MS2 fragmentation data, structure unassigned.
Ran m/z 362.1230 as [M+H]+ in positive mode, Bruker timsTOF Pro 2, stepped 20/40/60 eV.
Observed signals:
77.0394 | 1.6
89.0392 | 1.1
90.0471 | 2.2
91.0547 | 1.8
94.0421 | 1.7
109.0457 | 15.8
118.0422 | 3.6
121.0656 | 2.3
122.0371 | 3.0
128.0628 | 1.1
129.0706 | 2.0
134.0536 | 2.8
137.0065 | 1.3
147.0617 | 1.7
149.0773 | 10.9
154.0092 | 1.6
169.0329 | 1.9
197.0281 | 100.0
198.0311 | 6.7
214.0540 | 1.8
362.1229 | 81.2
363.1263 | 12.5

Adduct [M+H]+ -> M = 362.1230 - 1.0073 = 361.1157 Da
Elemental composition C19H20FNO3S (+2.6 ppm, RDBE 10), picked from 89 formulas within 10 ppm.
How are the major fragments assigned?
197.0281 C9H9O3S+, loss of C10H12FN
149.0773 C10H10F+, loss of C9H11NO3S
109.0457 C7H6F+, loss of C12H15NO3S; fluorobenzyl
Bond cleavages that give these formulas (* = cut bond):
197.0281 *C(=O)c1ccc(C)c(S(C)(=O)=O)c1
149.0773 *CCCC(*)c1cccc(F)c1
109.0457 *C(*)c1cccc(F)c1
Output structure Cc1ccc(C(=O)N2CCCC2c2cccc(F)c2)cc1S(C)(=O)=O, formula C19H20FNO3S.
